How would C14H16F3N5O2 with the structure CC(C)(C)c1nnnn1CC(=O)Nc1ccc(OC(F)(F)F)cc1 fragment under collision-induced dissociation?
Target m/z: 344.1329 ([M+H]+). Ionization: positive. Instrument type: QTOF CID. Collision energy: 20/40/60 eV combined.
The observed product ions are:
• 77.039;0.11 <C6H5+>
• 104.050;0.10 <C7H6N+>
• 109.045;0.05
• 124.056;0.05
• 127.098;0.09 <C5H11N4+>
• 132.045;0.08
• 162.029;0.08
• 175.038;0.16
• 176.034;0.07
• 190.048;0.89 <C8H7F3NO+>
• 218.043;0.15 <C9H7F3NO2+>
• 245.054;0.11
• 301.117;0.06
• 344.134;1.00 <C14H17F3N5O2+>
Collision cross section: 184.3
